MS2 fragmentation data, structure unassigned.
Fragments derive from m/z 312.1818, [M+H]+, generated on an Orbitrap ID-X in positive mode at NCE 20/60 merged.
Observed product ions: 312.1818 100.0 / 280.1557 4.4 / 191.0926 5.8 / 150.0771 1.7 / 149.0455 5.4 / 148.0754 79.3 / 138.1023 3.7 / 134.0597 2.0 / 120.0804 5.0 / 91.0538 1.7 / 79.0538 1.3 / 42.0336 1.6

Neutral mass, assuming [M+H]+: 312.1818 - 1.0073 = 311.1745 Da.
A 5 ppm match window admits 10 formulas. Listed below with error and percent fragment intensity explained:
C17H21N5O -0.3 ppm, 100%
C9H23ClFN9 -1.2 ppm, 82%
C14H22FN5O2 -4.0 ppm, 100%
C16H25NO5 +4.0 ppm, 81%
Equal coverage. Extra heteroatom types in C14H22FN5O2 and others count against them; C17H21N5O stands (-0.3 ppm, RDBE 10).
Peak-by-peak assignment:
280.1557 C16H18N5+, loss of CH4O
191.0926 C9H11N4O+, loss of C8H11N
149.0455 C6H5N4O+, loss of C11H17N
148.0754 C9H10NO+, loss of C8H12N4
120.0804 C8H10N+, loss of C9H12N4O
Fragment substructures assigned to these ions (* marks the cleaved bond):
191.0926 *C(=O)Nc1cnc(N2CCCC2)nc1
148.0754 *C(=O)c1ccc(N(C)C)cc1
120.0804 *c1ccc(N(C)C)cc1
Thus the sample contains 4-(DIMETHYLAMINO)-N-[2-(PYRROLIDIN-1-YL)PYRIMIDIN-5-YL]BENZAMIDE (C17H21N5O), drawn as CN(C)c1ccc(C(=O)Nc2cnc(N3CCCC3)nc2)cc1.
